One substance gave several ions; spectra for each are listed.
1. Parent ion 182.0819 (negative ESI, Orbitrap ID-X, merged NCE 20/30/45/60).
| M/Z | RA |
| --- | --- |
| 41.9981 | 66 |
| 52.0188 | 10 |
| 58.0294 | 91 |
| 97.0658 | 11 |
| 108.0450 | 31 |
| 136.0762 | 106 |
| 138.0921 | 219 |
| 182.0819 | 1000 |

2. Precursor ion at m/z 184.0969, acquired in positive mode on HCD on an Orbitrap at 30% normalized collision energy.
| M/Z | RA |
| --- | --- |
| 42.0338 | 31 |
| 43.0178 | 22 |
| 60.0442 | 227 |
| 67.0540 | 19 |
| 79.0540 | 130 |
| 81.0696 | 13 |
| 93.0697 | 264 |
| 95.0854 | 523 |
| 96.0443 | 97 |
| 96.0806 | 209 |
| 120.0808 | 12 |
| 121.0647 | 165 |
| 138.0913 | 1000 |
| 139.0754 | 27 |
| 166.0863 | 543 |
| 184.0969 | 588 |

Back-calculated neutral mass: 183.0892 from 182.0819 as [M-H]-; 183.0896 from 184.0969 as [M+H]+.
formula: C9H13NO3
fragments: from the [M-H]- precursor, 138.0921 C8H12NO-, 136.0762 C8H10NO-, 108.0450 C6H6NO-, 58.0294 C2H4NO-, 41.9981 CNO-
smiles: O=C1CC2CCC(C(=O)O)CC2N1
name: 2-oxo-octahydro-1H-indole-6-carboxylic acid
